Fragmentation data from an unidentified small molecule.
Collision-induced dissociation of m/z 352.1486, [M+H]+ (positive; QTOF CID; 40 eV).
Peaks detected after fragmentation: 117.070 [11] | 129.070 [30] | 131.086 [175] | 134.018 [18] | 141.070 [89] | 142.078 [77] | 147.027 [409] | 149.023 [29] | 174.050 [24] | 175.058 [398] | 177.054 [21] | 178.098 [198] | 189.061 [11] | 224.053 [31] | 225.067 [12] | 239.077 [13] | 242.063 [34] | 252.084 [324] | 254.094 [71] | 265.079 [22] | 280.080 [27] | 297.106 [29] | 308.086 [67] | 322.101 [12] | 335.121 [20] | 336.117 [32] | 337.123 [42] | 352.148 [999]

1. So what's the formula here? C20H21N3OS
2. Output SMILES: CCc1n[nH]c(=O)c(-c2nc(-c3ccc4c(c3)CCC4)cs2)c1CC
